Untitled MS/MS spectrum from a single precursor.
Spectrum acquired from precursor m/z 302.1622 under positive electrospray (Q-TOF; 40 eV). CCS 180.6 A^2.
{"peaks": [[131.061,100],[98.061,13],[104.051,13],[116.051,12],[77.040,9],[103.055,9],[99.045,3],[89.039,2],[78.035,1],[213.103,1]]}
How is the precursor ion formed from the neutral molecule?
[M+H]+
Molecule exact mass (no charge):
301.1539
Any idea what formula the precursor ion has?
C15H20N5O2+
Which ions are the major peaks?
116.051 C8H6N+, 104.051 C7H6N+, 98.061 C5H8NO+, 77.040 C6H5+
Q: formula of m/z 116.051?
C8H6N+
Neutral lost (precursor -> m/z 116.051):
C7H14N4O2
Marker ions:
77.040 = phenyl
Best-fit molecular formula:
C15H19N5O2
Unsaturation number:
9
Structural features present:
amide; benzene ring
What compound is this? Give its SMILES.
CCOC1CC(C(=O)NCc2ccc(-c3nnn[nH]3)cc2)C1
